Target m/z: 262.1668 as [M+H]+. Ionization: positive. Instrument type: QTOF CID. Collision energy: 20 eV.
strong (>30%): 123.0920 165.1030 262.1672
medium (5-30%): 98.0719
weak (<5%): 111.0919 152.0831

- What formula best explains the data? C13H19N5O
- Note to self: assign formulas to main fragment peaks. 165.1030 C9H13N2O+, 123.0920 C7H11N2+, 98.0719 C4H8N3+
- Molecular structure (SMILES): n1[nH]c(NC(=O)CCc2c(C)nn(C)c2C)cc1C
